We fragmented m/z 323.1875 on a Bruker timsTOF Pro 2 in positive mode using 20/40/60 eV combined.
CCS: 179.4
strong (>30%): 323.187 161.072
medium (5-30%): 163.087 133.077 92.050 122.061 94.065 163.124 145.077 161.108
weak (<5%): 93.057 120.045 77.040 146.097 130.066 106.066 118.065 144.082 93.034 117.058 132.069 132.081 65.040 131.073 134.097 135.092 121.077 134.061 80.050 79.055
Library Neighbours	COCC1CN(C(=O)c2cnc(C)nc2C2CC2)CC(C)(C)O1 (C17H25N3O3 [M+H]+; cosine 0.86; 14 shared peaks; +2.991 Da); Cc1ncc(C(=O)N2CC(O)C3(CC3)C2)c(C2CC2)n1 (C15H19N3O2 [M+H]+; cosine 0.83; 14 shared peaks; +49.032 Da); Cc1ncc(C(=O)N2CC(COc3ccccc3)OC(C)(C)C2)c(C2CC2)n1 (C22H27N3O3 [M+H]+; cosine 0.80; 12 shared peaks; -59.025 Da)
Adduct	[M+H]+
Formula	C19H22N4O
Fragments	163.087 C9H11N2O+; 161.072 C9H9N2O+; 133.077 C8H9N2+; 94.065 C6H8N+; 92.050 C6H6N+
Smiles	N1(C(=O)c2cnc(C)nc2C2CC2)CCC(Cc2ccncc2)C1
Name	4-cyclopropyl-2-methyl-5-{3-[(pyridin-4-yl)methyl]pyrrolidine-1-carbonyl}pyrimidine
